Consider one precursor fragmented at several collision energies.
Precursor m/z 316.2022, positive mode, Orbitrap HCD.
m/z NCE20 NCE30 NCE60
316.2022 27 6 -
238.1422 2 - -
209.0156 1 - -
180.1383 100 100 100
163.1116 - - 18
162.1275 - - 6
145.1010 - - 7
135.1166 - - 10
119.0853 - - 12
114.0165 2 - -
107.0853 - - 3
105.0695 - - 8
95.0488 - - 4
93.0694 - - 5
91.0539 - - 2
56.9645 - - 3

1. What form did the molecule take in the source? [M+H]+
2. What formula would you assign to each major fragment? 180.1383 C11H18NO+; 163.1116 C11H15O+; 119.0853 C9H11+
3. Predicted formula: C18H25N3O2
4. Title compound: Saxagliptin
5. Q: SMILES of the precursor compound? N#CC1CC2CC2N1C(=O)C(N)C12CC3CC(CC(O)(C3)C1)C2
